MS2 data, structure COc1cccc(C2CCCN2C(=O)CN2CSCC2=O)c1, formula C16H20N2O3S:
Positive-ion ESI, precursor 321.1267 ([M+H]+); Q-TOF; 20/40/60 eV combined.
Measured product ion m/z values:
S above 30% of base peak: [88.022 [C3H6NS+], 116.017 [C4H6NOS+], 144.012 [C5H6NO2S+], 161.097 [C11H13O+], 178.123 [C11H16NO+], 321.127 [C16H21N2O3S+]]
M 5-30%: [91.055 [C7H7+], 121.066 [C8H9O+], 131.050 [C9H7O+], 146.073 [C10H10O+], 176.107 [C11H14NO+], 247.145 [C14H19N2O2+]]
W below 5%: [119.050 [C8H7O+], 129.070 [C10H9+], 173.096 [C12H13O+], 190.124 [C12H16NO+]]
